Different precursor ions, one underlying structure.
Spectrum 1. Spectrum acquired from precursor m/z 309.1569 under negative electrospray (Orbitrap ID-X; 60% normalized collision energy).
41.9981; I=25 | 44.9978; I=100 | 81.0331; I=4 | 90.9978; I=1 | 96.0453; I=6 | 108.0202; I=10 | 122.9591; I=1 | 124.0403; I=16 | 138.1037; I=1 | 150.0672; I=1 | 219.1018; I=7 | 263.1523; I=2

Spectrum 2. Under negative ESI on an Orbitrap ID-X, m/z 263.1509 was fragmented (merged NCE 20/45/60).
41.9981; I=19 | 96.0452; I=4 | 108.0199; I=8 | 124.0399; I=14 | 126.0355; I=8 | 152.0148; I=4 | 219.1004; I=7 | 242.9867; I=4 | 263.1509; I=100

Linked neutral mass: 264.1587 from 309.1569 as [M+HCOO]-, 264.1582 from 263.1509 as [M-H]-
What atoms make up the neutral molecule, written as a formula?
C13H20N4O2
Assign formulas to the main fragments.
from the [M-H]- precursor, 219.1004 C11H13N3O2-; 124.0399 C6H6NO2-; 108.0199 C4H2N3O-; 96.0452 C5H6NO-; 41.9981 CNO-
SMILES:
CC(C)Cn1cc(NC(=O)C2CCNC(=O)C2)cn1
